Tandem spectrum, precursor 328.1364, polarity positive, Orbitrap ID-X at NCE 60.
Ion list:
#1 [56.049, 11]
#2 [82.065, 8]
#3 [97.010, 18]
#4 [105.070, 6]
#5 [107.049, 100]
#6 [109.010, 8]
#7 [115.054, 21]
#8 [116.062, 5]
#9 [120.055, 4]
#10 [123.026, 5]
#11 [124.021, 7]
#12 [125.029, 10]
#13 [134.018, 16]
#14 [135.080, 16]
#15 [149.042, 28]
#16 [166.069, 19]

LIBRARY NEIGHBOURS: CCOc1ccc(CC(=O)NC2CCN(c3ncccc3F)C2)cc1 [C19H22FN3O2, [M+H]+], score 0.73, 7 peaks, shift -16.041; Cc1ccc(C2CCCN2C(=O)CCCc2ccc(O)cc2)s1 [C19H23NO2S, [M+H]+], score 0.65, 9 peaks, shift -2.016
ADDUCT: [M+H-H2O]+
FORMULA: C19H23NO3S
SMILES: s1cccc1C(O)(CNC(=O)Cc1ccc(OCC)cc1)C1CC1
